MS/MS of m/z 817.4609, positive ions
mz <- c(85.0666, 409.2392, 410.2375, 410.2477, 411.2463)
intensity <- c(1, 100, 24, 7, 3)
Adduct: [2M+H]+
Neutral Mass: 408.2274
Formula: C22H28N6O2
Smiles: Cc1ccn2c(CN3CCCC(n4ncc(N5CCC(O)C5)cc4=O)C3)cnc2c1
Instrument: Bruker timsTOF Pro 2
Collision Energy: 20 eV
Ccs: 280.3
